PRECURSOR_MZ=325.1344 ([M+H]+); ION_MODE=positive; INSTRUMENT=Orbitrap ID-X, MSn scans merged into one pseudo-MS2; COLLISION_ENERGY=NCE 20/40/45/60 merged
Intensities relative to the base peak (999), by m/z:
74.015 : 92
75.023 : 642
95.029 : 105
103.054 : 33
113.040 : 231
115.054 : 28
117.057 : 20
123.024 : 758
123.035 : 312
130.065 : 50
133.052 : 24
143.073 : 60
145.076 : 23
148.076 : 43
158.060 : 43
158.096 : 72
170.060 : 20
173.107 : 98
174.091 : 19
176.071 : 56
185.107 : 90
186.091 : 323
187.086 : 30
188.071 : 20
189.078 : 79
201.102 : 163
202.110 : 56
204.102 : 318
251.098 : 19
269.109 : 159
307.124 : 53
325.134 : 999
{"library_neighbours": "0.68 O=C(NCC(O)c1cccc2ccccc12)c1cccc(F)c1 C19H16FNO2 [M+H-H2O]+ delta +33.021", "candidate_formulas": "C9H15F3N8O2 (+0.4 ppm), C19H17FN2O2 (-0.9 ppm), C20H21O2P (-2.4 ppm), C22H16N2O (+2.7 ppm), C14H20F4N2S (-3.7 ppm); 27 CHNOPSFCl formulas within 5 ppm", "formula": "C19H17FN2O2", "smiles": "CC1C(=O)N2CCCc3cc(NC(=O)c4ccccc4F)cc1c32"}
